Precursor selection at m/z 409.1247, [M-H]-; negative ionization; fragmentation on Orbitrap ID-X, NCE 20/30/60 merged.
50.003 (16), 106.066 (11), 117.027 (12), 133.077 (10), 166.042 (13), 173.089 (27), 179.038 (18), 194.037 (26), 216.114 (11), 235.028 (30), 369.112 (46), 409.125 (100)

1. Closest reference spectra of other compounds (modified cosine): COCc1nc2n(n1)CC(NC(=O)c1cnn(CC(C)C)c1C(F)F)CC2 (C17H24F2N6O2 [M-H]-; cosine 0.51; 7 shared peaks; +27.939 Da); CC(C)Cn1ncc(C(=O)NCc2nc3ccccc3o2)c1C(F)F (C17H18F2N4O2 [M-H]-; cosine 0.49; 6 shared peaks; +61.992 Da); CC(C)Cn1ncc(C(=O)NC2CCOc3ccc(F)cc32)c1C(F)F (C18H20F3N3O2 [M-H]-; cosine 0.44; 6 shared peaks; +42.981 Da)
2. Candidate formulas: C19H21ClF2N4O2 (-0.3 ppm), C19H26N2O4S2 (-3.5 ppm), C15H14F4N10 (-4.7 ppm); 97 CHNOPSFCl formulas within 5 ppm
3. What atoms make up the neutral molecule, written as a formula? C19H21ClF2N4O2
4. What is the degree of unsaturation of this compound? 10
5. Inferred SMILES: CC(C)Cn1ncc(C(=O)NC2CCN(c3ccc(Cl)cc3)C2=O)c1C(F)F
6. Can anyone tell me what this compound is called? N-[1-(4-chlorophenyl)-2-oxopyrrolidin-3-yl]-5-(difluoromethyl)-1-(2-methylpropyl)-1H-pyrazole-4-carboxamide
